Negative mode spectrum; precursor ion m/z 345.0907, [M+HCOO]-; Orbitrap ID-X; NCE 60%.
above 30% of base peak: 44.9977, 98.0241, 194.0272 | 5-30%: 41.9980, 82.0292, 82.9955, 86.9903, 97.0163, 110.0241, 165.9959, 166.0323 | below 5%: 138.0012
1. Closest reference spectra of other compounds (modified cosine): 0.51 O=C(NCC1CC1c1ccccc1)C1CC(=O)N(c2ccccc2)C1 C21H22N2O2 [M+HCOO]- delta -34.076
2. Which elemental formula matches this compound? C16H16N2O2S
3. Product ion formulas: 194.0272 C9H8NO2S-; 166.0323 C8H8NOS-; 110.0241 C5H4NO2-; 98.0241 C4H4NO2-; 97.0163 C4H3NO2-; 82.9955 C4H3S-; 82.0292 C4H4NO-; 41.9980 CNO-
4. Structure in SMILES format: O=C(NCc1cccs1)C1CC(=O)N(c2ccccc2)C1
